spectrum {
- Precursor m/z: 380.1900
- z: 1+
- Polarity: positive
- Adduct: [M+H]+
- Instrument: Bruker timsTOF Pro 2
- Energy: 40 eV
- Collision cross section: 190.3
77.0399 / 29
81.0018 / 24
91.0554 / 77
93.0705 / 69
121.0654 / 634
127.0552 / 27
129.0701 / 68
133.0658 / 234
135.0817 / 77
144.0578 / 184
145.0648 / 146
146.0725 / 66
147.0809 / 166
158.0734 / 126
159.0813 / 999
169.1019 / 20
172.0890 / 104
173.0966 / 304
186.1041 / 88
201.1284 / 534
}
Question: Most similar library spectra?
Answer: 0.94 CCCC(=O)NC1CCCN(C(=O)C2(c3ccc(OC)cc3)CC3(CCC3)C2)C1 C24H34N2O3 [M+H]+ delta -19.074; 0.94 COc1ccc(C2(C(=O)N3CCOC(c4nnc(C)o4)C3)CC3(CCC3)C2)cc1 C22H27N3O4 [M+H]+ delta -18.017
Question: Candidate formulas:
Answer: C15H24F3N5O3 (-1.1 ppm), C20H29NO4S (+2.6 ppm), C17H27F2NO6 (+5.5 ppm), C17H25N5O5 (-7.5 ppm), C24H21N5 (+8.0 ppm); 61 CHNOPSFCl formulas within 10 ppm
Question: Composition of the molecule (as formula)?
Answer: C20H29NO4S
Question: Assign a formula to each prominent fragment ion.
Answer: 201.1284 C14H17O+; 159.0813 C11H11O+; 121.0654 C8H9O+
Question: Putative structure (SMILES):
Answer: COc1ccc(C2(C(=O)NC(C)CCS(C)(=O)=O)CC3(CCC3)C2)cc1
